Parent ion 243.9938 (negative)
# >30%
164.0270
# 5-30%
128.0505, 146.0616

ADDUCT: [M+Cl]-
NEUTRAL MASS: 209.0244
CANDIDATE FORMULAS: C10H8ClNO2 (+0.2 ppm), C5H5F2N3O4 (-2.0 ppm), C8H4FN3O3 (+3.5 ppm); 7 CHNOPSFCl formulas within 5 ppm
FORMULA: C10H8ClNO2
FRAGMENTS: 164.0270 C9H7ClN-; 146.0616 C9H8NO-; 128.0505 C9H6N-
GROUPS: carboxylic acid; benzene ring; indole; aryl chloride
SMILES: O=C(O)Cc1cc2cc(Cl)ccc2[nH]1
INSTRUMENT: Orbitrap ID-X
COLLISION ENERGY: 60% (normalized)
